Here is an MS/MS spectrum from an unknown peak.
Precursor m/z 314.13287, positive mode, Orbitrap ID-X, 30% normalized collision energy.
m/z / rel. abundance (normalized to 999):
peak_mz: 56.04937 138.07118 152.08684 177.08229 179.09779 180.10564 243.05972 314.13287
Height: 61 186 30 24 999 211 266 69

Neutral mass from [M+H]+: 314.13287 - 1.0073 = 313.1256 Da.
15 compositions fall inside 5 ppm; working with C14H20FN3O2S (-1.4 ppm; RDBE 6).
With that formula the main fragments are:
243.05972 C10H12FN2O2S+, loss of pyrrolidine (C4H9N)
179.09779 C10H12FN2+, loss of C4H9NO2S
138.07118 C8H9FN+, loss of C6H12N2O2S
56.04937 C3H6N+, loss of C11H15FN2O2S
The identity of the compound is O=S(=O)(N1CCCC1)N1CCN(c2ccccc2F)CC1, formula C14H20FN3O2S.
